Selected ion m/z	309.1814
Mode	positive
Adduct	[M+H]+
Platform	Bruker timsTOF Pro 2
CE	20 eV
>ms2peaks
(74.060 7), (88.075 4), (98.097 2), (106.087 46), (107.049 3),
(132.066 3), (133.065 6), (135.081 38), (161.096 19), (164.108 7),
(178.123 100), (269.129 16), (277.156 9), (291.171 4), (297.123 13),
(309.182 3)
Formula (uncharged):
C16H24N2O4
Tentative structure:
CCOc1ccc(C2CC2NC(=O)NC(CO)COC)cc1
